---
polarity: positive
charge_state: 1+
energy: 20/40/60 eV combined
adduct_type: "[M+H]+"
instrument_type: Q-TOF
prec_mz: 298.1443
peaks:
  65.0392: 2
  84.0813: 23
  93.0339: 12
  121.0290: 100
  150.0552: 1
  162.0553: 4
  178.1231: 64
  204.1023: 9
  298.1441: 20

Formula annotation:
C18H19NO3
Propose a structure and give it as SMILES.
O=C(c1ccccc1O)N1CCC(Oc2ccccc2)CC1
